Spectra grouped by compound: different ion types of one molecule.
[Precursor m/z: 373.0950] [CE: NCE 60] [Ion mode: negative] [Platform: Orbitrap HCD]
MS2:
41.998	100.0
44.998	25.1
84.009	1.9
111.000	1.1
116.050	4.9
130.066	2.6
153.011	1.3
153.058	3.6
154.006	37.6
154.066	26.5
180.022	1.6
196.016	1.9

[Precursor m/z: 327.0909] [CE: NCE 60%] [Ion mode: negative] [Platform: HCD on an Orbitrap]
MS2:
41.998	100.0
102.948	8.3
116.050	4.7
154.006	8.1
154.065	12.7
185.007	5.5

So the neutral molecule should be 328.0968 from 373.0950 as [M+HCOO]-, 328.0982 from 327.0909 as [M-H]-.
{"formula": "C18H17ClN2O2", "fragments": "from the [M-H]- precursor, 116.050 C8H6N-; 41.998 CNO-", "smiles": "O=C(NC(CO)Cc1c[nH]c2ccccc12)c1ccc(Cl)cc1"}
